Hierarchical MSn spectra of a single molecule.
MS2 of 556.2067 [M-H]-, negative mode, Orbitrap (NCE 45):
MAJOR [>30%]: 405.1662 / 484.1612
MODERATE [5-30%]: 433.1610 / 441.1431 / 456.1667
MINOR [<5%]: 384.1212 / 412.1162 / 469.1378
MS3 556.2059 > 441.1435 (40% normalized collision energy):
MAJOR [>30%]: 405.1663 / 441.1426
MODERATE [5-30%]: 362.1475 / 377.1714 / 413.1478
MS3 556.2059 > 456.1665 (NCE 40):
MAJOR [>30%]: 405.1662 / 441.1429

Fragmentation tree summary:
C26H31ClN7O5- -(C5H9NO2)-> C21H22ClN6O3-
formula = C26H32ClN7O5
smiles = CNC(=O)COc1cc2cc(Nc3nc(N4CCC(C(=O)N(C)C)CC4)ncc3Cl)cc(OC)c2n(C)c1=O
